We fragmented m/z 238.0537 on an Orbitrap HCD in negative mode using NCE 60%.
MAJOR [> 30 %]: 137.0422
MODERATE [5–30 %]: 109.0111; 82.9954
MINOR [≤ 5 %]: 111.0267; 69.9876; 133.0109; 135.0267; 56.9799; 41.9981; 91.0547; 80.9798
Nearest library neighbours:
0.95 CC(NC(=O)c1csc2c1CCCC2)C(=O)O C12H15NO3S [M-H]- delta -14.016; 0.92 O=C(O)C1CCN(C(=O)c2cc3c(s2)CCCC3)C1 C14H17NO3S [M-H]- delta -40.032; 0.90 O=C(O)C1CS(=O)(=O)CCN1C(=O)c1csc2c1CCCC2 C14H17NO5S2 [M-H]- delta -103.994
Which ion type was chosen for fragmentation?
[M-H]-
What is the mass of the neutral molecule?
239.0616
Which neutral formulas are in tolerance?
C6H14ClN5OS (+0.9 ppm), C9H15F2NS2 (-1.8 ppm), C8H11F2NO5 (+1.9 ppm), C11H13NO3S (-2.7 ppm), C9H7F2N5O (-3.7 ppm); 6 CHNOPSFCl formulas within 5 ppm
Composition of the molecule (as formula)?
C11H13NO3S
Major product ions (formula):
137.0422 C8H9S-, 111.0267 C6H7S-, 109.0111 C6H5S-, 82.9954 C4H3S-
Compound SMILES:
c12sc(C(=O)NCC(=O)O)cc1CCCC2
